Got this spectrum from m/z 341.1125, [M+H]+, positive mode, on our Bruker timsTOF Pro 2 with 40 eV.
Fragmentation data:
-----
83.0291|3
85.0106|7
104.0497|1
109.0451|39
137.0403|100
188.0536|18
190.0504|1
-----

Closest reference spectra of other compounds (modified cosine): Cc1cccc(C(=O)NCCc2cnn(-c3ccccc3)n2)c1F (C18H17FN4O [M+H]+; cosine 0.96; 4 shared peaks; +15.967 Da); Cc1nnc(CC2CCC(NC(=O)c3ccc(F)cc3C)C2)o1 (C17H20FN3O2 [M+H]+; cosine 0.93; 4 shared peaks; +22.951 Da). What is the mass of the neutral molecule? 340.1046. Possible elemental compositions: C19H17FN2OS (+1.9 ppm), C10H18ClFN6O4 (-2.9 ppm), C15H26Cl2O2S (+6.4 ppm); 86 CHNOPSFCl formulas within 10 ppm. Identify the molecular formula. C19H17FN2OS. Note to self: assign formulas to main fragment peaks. 137.0403 C8H6FO+; 109.0451 C7H6F+. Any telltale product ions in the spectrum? 109.0451 = fluorobenzyl. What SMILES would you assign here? Cc1c(F)cccc1C(=O)NCCc1csc(-c2ccccc2)n1.
